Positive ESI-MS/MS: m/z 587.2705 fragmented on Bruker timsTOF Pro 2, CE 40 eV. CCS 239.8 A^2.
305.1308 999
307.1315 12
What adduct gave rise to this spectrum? [2M+Na]+. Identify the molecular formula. C14H22N2O2S.
